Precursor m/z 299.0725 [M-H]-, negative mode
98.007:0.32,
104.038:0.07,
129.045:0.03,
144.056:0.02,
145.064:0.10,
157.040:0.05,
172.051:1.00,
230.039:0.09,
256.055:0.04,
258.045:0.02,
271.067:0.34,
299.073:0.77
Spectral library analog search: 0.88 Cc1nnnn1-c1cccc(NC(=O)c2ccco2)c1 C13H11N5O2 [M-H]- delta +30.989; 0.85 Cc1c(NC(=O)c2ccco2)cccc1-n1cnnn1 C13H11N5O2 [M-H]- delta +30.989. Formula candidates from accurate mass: C13H12N6OS (+1.5 ppm), C10H10F2N6O3 (+5.1 ppm), C7H14F2N6O3S (-6.1 ppm); 55 CHNOPSFCl formulas within 10 ppm. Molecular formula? C13H12N6OS. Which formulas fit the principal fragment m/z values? 98.007 C4H4NS-. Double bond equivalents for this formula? 11. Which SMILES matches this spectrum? s1c(C(=O)Nc2cccc(-n3nnnc3C)c2)cnc1C. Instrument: Bruker timsTOF Pro 2. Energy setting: stepped 20/40/60 eV. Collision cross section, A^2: 170.4.
